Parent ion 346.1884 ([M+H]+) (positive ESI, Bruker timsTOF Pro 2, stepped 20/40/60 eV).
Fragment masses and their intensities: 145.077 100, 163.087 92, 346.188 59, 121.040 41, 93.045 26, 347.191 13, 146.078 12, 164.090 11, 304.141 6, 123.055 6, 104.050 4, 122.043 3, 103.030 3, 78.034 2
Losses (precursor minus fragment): C3H6 (propene) to 304.141. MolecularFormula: C17H23N5O3. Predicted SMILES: COC1CC(c2nc(C)no2)N(C(=O)c2cccnc2NC(C)C)C1.
